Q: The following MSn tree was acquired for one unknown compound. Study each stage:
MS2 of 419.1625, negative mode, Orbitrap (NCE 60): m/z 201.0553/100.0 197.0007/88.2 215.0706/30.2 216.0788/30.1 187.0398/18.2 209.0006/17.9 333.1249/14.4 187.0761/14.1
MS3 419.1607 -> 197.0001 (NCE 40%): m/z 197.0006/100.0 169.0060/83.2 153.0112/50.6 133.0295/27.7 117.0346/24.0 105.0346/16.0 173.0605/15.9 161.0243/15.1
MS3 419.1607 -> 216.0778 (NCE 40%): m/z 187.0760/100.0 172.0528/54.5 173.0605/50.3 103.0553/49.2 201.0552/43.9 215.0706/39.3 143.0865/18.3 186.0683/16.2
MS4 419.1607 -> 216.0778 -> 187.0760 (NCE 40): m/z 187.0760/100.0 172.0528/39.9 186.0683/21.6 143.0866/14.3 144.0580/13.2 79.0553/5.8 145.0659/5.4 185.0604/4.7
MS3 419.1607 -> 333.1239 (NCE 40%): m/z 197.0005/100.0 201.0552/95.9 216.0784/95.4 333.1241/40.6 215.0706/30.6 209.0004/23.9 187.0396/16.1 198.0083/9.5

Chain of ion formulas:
C23H28ClO5- -(C14H22O2)-> C9H6ClO3-
C23H28ClO5- -(C10H16ClO2)-> C13H12O3- -(CHO)-> C12H11O2-
C23H28ClO5- -(C4H6O2)-> C19H22ClO3-
Ionization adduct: [M-H]-. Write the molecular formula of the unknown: C23H29ClO5. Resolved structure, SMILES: CC(=CCc1c(O)c(Cl)c(C)c(C=O)c1O)CCC=C(C)C1CC(=O)C(C)(C)O1. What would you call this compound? Ascofuranone. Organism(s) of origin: Septoria viciae, Ascochyta viciae, Acremonium egyptiacum.
